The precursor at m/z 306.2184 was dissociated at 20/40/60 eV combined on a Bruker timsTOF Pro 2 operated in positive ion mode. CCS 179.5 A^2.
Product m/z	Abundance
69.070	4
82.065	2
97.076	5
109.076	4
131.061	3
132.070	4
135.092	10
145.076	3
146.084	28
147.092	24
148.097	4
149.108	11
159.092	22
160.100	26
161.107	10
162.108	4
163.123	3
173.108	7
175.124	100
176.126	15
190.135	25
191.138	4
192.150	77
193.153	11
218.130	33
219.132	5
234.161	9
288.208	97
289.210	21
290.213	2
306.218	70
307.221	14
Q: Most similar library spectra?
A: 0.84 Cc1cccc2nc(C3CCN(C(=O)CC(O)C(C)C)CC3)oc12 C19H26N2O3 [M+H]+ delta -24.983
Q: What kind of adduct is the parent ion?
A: [M+H]+
Q: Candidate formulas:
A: C17H27N3O2 (+2.6 ppm), C15H32NO3P (-2.8 ppm), C12H28ClN7 (+5.4 ppm); 9 CHNOPSFCl formulas within 10 ppm
Q: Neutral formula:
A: C17H27N3O2
Q: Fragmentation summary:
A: 288.208 C17H26N3O+, 192.150 C11H18N3+, 175.124 C11H15N2+
Q: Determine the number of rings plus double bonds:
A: 6
Q: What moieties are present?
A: amide; alcohol; piperidine; pyrimidine
Q: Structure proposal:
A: Cc1cc(C)nc(C2CCN(C(=O)CC(O)C(C)C)CC2)n1
Q: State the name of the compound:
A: 1-[4-(4,6-dimethylpyrimidin-2-yl)piperidin-1-yl]-3-hydroxy-4-methylpentan-1-one
